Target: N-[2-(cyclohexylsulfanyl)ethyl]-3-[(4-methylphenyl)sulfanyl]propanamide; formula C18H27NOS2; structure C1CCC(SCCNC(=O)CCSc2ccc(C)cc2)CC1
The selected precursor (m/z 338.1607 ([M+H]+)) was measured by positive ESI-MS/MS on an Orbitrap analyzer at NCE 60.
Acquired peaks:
# over 30%
55.0540 [C4H7+], 61.0104 [C2H5S+], 83.0852 [C6H11+], 98.0598 [C5H8NO+], 123.0261 [C7H7S+], 137.0419 [C8H9S+]
# 5 to 30%
44.9792 [CHS+], 55.0176 [C3H3O+], 91.0540 [C7H7+], 151.0576 [C9H11S+]
# up to 5%
78.0369 [C2H8NS+], 143.0889 [C8H15S+], 145.0886, 146.0725, 149.0418 [C9H9S+], 179.0528 [C10H11OS+]
